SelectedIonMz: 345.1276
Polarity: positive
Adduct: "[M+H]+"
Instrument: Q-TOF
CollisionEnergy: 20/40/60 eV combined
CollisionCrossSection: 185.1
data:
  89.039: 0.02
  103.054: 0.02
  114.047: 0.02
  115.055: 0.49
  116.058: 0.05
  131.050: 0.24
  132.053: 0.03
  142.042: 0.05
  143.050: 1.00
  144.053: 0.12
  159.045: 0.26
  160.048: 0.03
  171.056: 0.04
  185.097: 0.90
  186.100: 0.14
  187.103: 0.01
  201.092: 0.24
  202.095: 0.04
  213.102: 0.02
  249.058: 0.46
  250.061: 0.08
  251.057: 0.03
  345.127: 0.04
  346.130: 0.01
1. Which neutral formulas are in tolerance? C18H20N2O3S (+2.5 ppm), C17H25ClO3S (-2.8 ppm), C11H14F6N6 (+5.5 ppm), C15H18F2N2O5 (+5.7 ppm), C16H19F3N2OS (+9.6 ppm); 81 CHNOPSFCl formulas within 10 ppm
2. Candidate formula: C18H20N2O3S
3. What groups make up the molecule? benzene ring, pyrazole
4. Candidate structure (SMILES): n1c(C)cc(C)n1S(=O)(=O)c1ccc2cc(OCCC)ccc2c1
